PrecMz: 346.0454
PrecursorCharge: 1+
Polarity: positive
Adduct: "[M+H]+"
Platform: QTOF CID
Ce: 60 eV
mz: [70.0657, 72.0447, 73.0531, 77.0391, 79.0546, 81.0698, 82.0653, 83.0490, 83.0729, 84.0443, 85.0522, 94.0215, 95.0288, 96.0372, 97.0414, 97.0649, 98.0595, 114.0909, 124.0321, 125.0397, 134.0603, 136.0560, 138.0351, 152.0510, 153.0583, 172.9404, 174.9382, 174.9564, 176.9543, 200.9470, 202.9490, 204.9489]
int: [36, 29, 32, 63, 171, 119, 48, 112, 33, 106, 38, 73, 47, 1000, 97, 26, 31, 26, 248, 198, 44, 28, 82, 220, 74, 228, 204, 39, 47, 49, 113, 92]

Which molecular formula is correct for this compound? C14H17BrFNO3
Canonical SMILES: O=C(COc1ccc(F)cc1Br)NCC1CCCOC1
Compound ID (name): 2-(2-bromo-4-fluorophenoxy)-N-[(oxan-3-yl)methyl]acetamide
